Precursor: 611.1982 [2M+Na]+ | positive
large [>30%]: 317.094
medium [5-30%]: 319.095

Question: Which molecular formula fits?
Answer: C14H18N2O3S
Question: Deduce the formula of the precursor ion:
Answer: C28H36N4NaO6S2+
Question: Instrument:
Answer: Bruker timsTOF Pro 2
Question: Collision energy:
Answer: 20 eV
Question: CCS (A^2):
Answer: 221.8
